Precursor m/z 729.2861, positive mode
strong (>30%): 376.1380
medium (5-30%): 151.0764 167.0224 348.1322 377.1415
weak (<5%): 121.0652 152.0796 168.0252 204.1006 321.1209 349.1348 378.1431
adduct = [2M+Na]+
neutral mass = 353.1488
formula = C18H19N5O3
precursor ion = C36H38N10NaO6+
groups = amide; methoxy; benzene ring
smiles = COc1ccc(CN(C)C(=O)c2ccccc2-n2cnnn2)c(OC)c1
instrument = Bruker timsTOF Pro 2
collision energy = stepped 20/40/60 eV
ccs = 246.3
